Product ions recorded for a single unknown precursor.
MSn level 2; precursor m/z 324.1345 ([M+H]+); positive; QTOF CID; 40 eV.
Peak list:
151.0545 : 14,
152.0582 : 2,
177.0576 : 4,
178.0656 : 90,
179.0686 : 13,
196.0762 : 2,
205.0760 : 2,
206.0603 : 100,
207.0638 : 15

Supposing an [M+H]+ ion, M works out to 324.1345 - 1.0073 = 323.1272 Da.
Formula: C18H17N3O3, +0.7 ppm, RDBE 12 (one of 44 candidates at 10 ppm).
Which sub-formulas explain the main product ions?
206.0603 C14H8NO+, loss of C4H10N2O2
178.0656 C13H8N+, loss of C5H10N2O3
177.0576 C13H7N+, loss of C5H11N2O3
151.0545 C12H7+, loss of C6H11N3O3
Substructure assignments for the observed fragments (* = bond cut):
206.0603 *C(=O)c1ccccc1-c1ccccc1C#N
178.0656 *c1ccccc1-c1ccccc1C#N
177.0576 *c1ccccc1-c1ccccc1C#N
151.0545 *c1ccccc1-c1ccccc1*
Correct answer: O=C(NCC(O)C(=O)NC)c1ccccc1-c1ccccc1C#N with formula C18H17N3O3
